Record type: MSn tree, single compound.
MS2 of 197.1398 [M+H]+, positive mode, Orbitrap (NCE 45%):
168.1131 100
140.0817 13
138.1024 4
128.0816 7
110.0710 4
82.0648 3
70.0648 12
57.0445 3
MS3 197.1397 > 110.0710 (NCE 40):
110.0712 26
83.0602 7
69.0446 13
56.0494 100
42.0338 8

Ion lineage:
C9H17N4O+ -(C4H9NO)-> C5H8N3+
FORMULA: C9H16N4O
SMILES: Cn1c(CO)nnc1C1CCCNC1
